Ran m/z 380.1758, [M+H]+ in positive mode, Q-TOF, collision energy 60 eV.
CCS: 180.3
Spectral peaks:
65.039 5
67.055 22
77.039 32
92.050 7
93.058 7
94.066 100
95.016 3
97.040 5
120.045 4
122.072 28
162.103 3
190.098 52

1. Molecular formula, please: C17H25N5O3S
2. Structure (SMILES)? C1Cc2nnn(C3CCCC3)c2CC1c1nc(CCS(=O)(=O)CC)no1
3. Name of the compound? 1-cyclopentyl-6-{3-[2-(ethanesulfonyl)ethyl]-1,2,4-oxadiazol-5-yl}-4,5,6,7-tetrahydro-1H-1,2,3-benzotriazole
